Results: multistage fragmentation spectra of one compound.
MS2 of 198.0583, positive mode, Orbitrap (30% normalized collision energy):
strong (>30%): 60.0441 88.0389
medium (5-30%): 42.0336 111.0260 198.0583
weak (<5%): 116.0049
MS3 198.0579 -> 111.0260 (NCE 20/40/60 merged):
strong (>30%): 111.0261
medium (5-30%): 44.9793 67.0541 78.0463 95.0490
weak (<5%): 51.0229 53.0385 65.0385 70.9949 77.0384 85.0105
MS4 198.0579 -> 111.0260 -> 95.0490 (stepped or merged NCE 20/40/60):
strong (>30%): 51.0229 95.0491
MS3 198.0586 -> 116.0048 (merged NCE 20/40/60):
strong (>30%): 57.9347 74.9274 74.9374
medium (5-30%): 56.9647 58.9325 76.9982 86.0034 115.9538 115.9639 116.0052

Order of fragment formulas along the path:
C9H12NO2S+ -(C3H5NO2)-> C6H7S+
Ion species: [M+H]+. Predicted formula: C9H11NO2S. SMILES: C(=O)(O)CN1CCc2sccc2C1.
